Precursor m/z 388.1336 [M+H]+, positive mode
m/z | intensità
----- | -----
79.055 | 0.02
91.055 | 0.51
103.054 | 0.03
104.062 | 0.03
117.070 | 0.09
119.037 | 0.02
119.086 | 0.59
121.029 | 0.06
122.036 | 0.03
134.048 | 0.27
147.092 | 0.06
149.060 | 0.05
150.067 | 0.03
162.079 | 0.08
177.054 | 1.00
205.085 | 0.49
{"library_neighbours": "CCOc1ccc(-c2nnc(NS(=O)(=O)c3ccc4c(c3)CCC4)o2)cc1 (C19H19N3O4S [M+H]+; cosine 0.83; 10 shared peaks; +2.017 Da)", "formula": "C19H21N3O4S", "diagnostic_ions": "91.055 = benzyl/tropylium", "smiles": "CCOc1ccc(-c2nnc(NS(=O)(=O)c3cccc(C(C)C)c3)o2)cc1", "instrument": "Bruker timsTOF Pro 2", "collision_energy": "40 eV", "ccs": "201.6"}
